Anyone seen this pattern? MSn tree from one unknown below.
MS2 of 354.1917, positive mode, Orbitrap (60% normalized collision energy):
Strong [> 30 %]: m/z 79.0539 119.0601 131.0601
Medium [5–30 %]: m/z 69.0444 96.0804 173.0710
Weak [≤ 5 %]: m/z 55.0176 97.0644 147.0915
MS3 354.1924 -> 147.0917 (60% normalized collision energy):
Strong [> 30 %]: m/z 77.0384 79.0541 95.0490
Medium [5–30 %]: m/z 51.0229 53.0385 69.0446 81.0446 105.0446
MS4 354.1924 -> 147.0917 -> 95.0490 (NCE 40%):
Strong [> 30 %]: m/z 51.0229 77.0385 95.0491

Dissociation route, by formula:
C19H24N5O2+ -(C10H13N3O2)-> C9H11N2+
1. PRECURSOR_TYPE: [M+H]+
2. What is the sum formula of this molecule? C19H23N5O2
3. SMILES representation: C(CC(=O)NC1CC(Cn2cccn2)CC1O)n1ccc2cccnc21
